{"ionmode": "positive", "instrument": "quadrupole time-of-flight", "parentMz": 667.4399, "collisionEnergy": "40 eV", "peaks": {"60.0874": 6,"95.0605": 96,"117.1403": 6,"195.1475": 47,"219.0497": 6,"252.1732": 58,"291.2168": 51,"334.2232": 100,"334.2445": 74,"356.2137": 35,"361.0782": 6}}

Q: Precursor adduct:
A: [2M+H]+
Q: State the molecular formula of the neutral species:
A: C17H27N5O2
Q: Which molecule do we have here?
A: N-[(1-methyl-1H-pyrazol-4-yl)methyl]-4-[2-oxo-2-(pyrrolidin-1-yl)ethyl]piperidine-1-carboxamide
Q: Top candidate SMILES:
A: Cn1cc(CNC(=O)N2CCC(CC(=O)N3CCCC3)CC2)cn1
